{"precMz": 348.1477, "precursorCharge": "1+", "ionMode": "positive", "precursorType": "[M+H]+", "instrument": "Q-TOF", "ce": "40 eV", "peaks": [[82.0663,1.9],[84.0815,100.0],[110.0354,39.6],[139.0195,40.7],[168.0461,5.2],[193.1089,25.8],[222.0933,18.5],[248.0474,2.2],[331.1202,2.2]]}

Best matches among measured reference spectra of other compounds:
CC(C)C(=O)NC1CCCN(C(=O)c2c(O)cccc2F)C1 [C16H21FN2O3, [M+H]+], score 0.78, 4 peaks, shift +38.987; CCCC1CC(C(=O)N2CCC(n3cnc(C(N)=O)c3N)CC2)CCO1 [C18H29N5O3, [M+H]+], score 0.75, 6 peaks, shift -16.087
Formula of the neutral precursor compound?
C16H18FN5O3
Compound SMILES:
NC(=O)c1ncn(C2CCN(C(=O)c3c(O)cccc3F)CC2)c1N
